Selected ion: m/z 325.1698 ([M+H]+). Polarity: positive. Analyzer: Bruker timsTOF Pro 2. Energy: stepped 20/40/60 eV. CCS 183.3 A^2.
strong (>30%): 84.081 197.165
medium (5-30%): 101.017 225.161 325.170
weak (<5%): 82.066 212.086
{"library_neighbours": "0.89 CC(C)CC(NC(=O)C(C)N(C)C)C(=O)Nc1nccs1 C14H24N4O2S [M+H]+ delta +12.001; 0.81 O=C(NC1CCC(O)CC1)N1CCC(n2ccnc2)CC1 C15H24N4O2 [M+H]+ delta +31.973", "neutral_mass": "324.1620", "formula": "C15H24N4O2S", "fragments": "225.161 C12H21N2O2+; 197.165 C11H21N2O+; 101.017 C3H5N2S+; 84.081 C5H10N+; 82.066 C5H8N+", "smiles": "CC(C)CC(NC(=O)C1CCCN1C)C(=O)Nc1nccs1"}
